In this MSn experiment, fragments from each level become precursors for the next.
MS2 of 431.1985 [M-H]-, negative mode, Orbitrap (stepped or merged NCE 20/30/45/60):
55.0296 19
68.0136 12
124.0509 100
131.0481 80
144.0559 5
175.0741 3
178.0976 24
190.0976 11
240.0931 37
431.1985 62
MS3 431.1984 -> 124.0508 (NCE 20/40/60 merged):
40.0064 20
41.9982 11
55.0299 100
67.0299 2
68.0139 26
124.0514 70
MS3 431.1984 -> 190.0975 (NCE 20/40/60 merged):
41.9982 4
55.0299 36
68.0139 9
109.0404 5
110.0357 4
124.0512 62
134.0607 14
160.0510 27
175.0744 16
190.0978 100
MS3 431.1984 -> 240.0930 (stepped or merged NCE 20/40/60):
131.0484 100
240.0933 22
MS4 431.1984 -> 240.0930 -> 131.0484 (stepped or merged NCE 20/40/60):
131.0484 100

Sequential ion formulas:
C24H24FN6O- -(C19H18FN3)-> C5H6N3O-
C24H24FN6O- -(C10H13N3O)-> C14H11FN3- -(C7H6F)-> C7H5N3-
FORMULA: C24H25FN6O
NAME: Mizolastine
SMILES: c1cccc2c1nc(N1CCC(N(C)c3nccc(=O)[nH]3)CC1)n2Cc1ccc(F)cc1
